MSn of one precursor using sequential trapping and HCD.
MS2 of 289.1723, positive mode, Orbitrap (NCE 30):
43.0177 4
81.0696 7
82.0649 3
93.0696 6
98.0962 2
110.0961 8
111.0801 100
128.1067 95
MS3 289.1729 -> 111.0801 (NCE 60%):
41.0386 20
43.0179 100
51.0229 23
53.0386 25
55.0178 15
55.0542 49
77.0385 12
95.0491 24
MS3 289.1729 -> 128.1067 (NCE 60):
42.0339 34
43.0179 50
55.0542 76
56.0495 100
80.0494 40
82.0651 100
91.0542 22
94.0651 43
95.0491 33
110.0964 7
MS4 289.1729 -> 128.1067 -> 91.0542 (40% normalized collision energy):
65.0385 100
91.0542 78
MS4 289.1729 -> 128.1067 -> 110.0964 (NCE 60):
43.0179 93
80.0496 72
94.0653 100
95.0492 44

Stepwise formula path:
C14H23F2N2O2+ -(C7H12F2N2O)-> C7H11O+
C14H23F2N2O2+ -(C7H9F2NO)-> C7H14NO+ -(H7NO)-> C7H7+
C14H23F2N2O2+ -(C7H9F2NO)-> C7H14NO+ -(H2O)-> C7H12N+
- Which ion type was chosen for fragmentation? [M+H]+
- Neutral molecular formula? C14H22F2N2O2
- Annotated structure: O=C(NC1CCC(F)(F)CC1)NC1CC12CCOCC2
